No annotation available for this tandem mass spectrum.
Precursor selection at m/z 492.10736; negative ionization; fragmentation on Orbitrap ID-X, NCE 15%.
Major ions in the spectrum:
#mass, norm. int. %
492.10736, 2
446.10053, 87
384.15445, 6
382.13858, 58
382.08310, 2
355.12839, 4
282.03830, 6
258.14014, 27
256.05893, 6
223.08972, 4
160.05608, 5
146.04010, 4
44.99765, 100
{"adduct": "[M+HCOO]-", "neutral_losses": "CH2O2 (formic acid from the adduct) to 446.10053", "formula": "C21H22FN3O3S2", "name": "1-{4-[5-(4-FLUOROPHENYL)-4-METHYL-1,1-DIOXIDO-3-ISOTHIAZOLYL]-1,4-DIAZEPAN-1-YL}-2-(3-THIENYL)ETHANONE", "smiles": "CC1=C(c2ccc(F)cc2)S(=O)(=O)N=C1N1CCCN(C(=O)Cc2ccsc2)CC1"}
